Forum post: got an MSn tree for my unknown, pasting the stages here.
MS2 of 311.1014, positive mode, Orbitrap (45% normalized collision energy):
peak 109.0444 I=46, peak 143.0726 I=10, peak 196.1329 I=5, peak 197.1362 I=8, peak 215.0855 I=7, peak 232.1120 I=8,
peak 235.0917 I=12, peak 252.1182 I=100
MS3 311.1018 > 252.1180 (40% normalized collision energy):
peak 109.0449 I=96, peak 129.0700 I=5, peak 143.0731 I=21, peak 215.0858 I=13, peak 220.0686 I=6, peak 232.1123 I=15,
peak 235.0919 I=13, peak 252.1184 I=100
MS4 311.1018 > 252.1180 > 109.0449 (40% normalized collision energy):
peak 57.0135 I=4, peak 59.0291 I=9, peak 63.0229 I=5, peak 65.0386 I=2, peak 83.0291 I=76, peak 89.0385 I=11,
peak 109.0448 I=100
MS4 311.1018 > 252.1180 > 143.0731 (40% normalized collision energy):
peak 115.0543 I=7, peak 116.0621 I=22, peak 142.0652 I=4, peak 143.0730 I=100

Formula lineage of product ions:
C18H16FN2S+ -(CHNS)-> C17H15FN+ -(C10H9N)-> C7H6F+
C18H16FN2S+ -(CHNS)-> C17H15FN+ -(C7H6F)-> C10H9N+
- Precursor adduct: [M+H]+
- Chemical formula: C18H15FN2S
- Chemical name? 4-(4-fluorophenyl)-3,4,5,6-tetrahydrobenzo[h]quinazoline-2(1H)-thione
- Suggested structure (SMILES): Fc1ccc(C2NC(=S)NC3=C2CCc2ccccc23)cc1
